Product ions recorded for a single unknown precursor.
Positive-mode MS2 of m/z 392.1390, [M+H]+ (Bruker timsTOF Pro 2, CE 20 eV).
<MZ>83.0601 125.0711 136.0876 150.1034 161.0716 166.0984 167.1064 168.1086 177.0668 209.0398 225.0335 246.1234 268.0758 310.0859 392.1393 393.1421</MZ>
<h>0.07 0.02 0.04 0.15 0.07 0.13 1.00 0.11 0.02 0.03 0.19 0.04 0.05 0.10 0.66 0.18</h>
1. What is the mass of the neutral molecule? 391.1314
2. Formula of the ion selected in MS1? C17H22N5O4S+
3. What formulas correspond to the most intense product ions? 310.0859 C13H16N3O4S+; 268.0758 C11H14N3O3S+; 166.0984 C8H12N3O+; 161.0716 C9H9N2O+; 150.1034 C8H12N3+; 136.0876 C7H10N3+; 83.0601 C4H7N2+
4. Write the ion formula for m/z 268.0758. C11H14N3O3S+
5. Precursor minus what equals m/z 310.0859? C4H6N2
6. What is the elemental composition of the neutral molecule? C17H21N5O4S
7. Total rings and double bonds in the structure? 10
8. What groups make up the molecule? sulfonamide; benzene ring; morpholine; imidazole; pyrazole
9. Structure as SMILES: Cn1cc(C2CN(S(=O)(=O)c3ccc4c(c3)n(C)c(=O)n4C)CCO2)cn1
